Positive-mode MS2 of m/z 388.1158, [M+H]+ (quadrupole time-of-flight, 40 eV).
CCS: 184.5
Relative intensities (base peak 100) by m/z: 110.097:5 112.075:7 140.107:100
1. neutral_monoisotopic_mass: 387.1074
2. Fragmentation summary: 140.107 C8H14NO+; 112.075 C6H10NO+; 110.097 C7H12N+
3. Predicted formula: C16H17ClF3N5O
4. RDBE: 9
5. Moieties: tertiary amine; benzene ring; morpholine; trifluoromethyl; aryl chloride
6. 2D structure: FC(F)(F)c1cc(Cl)ccc1-n1nnnc1CN1CCOC2(CCC2)C1
7. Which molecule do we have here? 8-({1-[4-chloro-2-(trifluoromethyl)phenyl]-1H-1,2,3,4-tetrazol-5-yl}methyl)-5-oxa-8-azaspiro[3.5]nonane
